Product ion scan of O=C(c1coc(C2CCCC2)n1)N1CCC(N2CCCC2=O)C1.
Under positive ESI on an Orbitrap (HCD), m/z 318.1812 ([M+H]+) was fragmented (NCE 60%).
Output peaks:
182.0813 100
81.0696 66 C6H9+
136.0755 53 C8H10NO+
69.0332 22 C4H5O+
91.0539 21 C7H7+
114.0184 20
138.0912 18 C8H12NO+
70.0648 18 C4H8N+
67.0539 16 C5H7+
110.0962 16 C7H12N+
79.0539 15 C6H7+
69.0696 15 C5H9+
95.0852 15 C7H11+
108.0806 9 C7H10N+
96.0078 7 C4H2NO2+
80.0492 6 C5H6N+
